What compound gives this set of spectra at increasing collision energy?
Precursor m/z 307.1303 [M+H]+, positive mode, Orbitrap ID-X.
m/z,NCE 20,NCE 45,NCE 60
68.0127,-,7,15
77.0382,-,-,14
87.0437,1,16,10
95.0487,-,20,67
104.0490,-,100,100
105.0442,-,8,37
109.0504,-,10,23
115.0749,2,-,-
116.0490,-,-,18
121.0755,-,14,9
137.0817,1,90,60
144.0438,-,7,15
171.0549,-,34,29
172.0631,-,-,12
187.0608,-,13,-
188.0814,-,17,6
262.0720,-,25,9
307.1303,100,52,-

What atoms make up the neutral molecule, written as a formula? C16H14N6O
Compound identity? 5-amino-3-ethyl-1-(6-phenoxy-4-pyrimidinyl)-1H-pyrazole-4-carbonitrile
Suggested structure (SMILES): CCc1nn(-c2cc(Oc3ccccc3)ncn2)c(N)c1C#N
